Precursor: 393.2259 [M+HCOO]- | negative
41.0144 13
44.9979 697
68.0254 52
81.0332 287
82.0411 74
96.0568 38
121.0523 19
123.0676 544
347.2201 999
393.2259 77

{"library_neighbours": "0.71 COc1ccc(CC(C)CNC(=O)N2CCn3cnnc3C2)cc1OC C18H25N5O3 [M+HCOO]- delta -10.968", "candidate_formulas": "C17H28N6O2 (+0.9 ppm), C14H29FN6O3 (-2.4 ppm), C22H33FS (-2.9 ppm), C22H30F2O (+3.5 ppm), C16H33ClN4O2 (-4.3 ppm); 11 CHNOPSFCl formulas within 5 ppm", "formula": "C17H28N6O2", "smiles": "C1CCCCC1(CNC(=O)N1CCn2cnnc2C1)N1CCOCC1", "instrument": "Orbitrap ID-X, MSn scans merged into one pseudo-MS2", "collision_energy": "NCE 15/20/40/60 merged"}
